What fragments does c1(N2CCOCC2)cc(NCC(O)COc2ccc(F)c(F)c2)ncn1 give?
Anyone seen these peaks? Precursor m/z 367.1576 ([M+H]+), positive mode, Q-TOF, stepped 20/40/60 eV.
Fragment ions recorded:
137.085  12%
149.083  10%
163.099  17%
193.109  15%
194.116  8%
205.109  10%
221.140  17%
367.159  100%
